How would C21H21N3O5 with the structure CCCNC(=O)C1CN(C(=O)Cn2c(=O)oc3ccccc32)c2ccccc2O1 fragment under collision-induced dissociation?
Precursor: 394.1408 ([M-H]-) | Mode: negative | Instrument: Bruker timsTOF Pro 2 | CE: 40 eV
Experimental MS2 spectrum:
120.045 100 C7H6NO-
134.063 23
219.112 15 C12H15N2O2-
148.038 12
